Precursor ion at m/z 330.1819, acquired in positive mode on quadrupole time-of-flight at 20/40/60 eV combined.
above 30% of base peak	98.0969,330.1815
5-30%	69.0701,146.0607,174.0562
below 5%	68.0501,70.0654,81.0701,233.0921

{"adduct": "[M+H]+", "fragments": "174.0562 C10H8NO2+; 98.0969 C6H12N+; 69.0701 C5H9+", "formula": "C18H23N3O3", "smiles": "COc1ccc(-c2cc(C(=O)N(C)C3CCNCC3C)on2)cc1"}
